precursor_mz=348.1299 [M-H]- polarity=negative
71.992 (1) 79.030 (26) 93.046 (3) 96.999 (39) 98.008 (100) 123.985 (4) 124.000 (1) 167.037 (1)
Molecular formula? C16H20FN5OS
Label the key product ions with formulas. 123.985 C5H2NOS-; 96.999 C4H3NS-; 79.030 C4H3N2-
SMILES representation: N(C(=O)N(C)CC1CC(F)CN1Cc1cncnc1)c1ccsc1
Which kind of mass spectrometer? Bruker timsTOF Pro 2
CE: 60 eV
CCS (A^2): 192.9
